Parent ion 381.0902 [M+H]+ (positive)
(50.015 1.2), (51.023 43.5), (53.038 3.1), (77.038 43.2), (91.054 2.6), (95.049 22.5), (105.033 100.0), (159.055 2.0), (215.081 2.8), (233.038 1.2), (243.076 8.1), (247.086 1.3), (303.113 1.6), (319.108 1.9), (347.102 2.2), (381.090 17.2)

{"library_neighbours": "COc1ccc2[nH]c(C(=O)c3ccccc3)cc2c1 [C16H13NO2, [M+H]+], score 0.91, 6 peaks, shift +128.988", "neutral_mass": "380.0831", "candidate_formulas": "C20H16N2O4S (-0.4 ppm), C14H15F3N2O7 (-0.6 ppm), C15H16F4N2O3S (+3.0 ppm); 91 CHNOPSFCl formulas within 5 ppm", "formula": "C20H16N2O4S", "precursor_ion": "C20H17N2O4S+", "fragments": "105.033 C7H5O+, 95.049 C6H7O+, 77.038 C6H5+", "smiles": "O=C(CSc1nccn(-c2ccc3c(c2)OCCO3)c1=O)c1ccccc1", "instrument": "Orbitrap ID-X, MSn scans merged into one pseudo-MS2", "collision_energy": "stepped or merged NCE 20/30/40/60"}
